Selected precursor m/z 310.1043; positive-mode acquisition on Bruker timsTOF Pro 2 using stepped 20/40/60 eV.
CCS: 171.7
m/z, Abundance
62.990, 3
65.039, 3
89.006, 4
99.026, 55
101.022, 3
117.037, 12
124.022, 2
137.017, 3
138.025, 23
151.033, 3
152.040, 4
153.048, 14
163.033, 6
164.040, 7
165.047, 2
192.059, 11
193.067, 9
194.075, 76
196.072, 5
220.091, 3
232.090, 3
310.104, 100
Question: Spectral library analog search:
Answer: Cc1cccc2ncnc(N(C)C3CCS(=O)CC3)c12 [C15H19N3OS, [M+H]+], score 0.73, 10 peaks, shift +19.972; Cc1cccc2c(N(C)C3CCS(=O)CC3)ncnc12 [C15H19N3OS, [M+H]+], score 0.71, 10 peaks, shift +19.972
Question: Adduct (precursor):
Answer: [M+H]+
Question: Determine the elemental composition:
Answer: C14H19N3OS2
Question: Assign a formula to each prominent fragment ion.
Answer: 194.075 C9H12N3S+; 192.059 C9H10N3S+; 164.040 C8H8N2S+; 163.033 C8H7N2S+; 151.033 C7H7N2S+; 117.037 C5H9OS+; 99.026 C5H7S+; 89.006 C3H5OS+
Question: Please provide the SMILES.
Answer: Cc1nc(N(C)C2CCS(=O)CC2)c2c(C)csc2n1
Question: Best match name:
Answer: 4-({2,5-dimethylthieno[2,3-d]pyrimidin-4-yl}(methyl)amino)-1lambda4-thian-1-one
